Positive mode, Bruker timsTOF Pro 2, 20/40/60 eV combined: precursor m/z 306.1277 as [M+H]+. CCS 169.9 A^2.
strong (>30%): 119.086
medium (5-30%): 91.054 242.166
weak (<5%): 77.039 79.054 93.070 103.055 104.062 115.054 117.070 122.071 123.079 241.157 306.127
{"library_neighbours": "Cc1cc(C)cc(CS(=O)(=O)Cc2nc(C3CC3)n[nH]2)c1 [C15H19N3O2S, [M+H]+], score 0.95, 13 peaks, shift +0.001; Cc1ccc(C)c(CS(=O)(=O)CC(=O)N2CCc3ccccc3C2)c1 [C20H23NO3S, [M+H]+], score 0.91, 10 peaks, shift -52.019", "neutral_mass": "305.1198", "candidate_formulas": "C7H21ClFN7OS (+1.1 ppm), C15H19N3O2S (+2.1 ppm), C14H21ClFNO3 (+3.4 ppm), C14H24ClNO2S (-3.9 ppm), C8H19F3N5O2P (-7.9 ppm); 40 CHNOPSFCl formulas within 10 ppm", "formula": "C15H19N3O2S", "smiles": "Cc1ccc(CS(=O)(=O)Cc2nc(C3CC3)n[nH]2)cc1C"}
